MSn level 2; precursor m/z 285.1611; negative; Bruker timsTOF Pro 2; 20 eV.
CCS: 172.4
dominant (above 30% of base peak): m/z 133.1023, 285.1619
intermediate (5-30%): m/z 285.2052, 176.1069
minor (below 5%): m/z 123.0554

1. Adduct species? [M-H]-
2. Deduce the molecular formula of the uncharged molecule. C17H22N2O2
3. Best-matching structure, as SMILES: Cc1onc(C)c1CNC(=O)Cc1c(C)cc(C)cc1C
